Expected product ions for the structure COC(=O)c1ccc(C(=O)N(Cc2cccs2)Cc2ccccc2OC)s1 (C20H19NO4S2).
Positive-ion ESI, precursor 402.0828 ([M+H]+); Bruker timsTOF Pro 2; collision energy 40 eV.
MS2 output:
mz	relative abundance	Ion
91.0543	659	C7H7+
93.0701	132	C7H9+
97.0109	999	C5H5S+
99.0066	56
121.0653	934	C8H9O+
168.9960	109	C7H5O3S+
217.0693	27	C13H13OS+
